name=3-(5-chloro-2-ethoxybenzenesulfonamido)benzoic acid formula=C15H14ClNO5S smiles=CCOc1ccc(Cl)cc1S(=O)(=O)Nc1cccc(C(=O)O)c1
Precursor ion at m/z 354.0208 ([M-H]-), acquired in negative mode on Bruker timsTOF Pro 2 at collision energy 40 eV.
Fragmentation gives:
strong (>30%): 280.993 141.983 125.988
medium (5-30%): 325.991 217.030 216.022 190.958 189.949 136.041 126.995 92.050
weak (<5%): 354.025 135.033 134.025
